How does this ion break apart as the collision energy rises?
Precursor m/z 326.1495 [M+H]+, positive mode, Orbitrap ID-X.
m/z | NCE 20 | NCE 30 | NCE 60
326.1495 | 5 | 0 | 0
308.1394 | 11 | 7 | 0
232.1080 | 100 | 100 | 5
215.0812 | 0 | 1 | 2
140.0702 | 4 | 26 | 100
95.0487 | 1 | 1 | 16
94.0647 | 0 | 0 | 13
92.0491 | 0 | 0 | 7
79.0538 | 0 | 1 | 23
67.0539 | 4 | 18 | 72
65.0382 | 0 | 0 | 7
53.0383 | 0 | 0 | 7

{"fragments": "308.1394 C18H18N3O2+; 232.1080 C12H14N3O2+; 95.0487 C6H7O+; 94.0647 C6H8N+; 79.0538 C6H7+; 67.0539 C5H7+", "formula": "C18H19N3O3", "smiles": "c1ccc(NC(=O)C2CC=CC2)c(=O)n1Cc1cccc(OC)n1"}
